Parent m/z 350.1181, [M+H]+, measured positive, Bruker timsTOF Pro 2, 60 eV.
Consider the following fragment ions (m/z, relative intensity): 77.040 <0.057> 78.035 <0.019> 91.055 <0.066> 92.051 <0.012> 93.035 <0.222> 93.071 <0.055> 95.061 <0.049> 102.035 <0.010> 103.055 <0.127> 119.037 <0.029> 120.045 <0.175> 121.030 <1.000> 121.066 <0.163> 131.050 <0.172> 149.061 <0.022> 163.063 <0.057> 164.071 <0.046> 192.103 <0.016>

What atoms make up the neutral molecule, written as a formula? C16H19N3O4S. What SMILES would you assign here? CCOc1ccccc1C(=O)NCCS(=O)(=O)Nc1ccccn1.
